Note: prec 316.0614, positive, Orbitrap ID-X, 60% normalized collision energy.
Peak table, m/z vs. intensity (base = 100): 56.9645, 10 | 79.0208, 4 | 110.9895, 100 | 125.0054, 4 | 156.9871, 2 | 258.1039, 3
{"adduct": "[M+H]+", "formula": "C14H12F3NO2S", "smiles": "CCOc1ccc(C(F)(F)F)cc1NC(=O)c1cccs1", "name": "N-[2-ethoxy-5-(trifluoromethyl)phenyl]thiophene-2-carboxamide"}
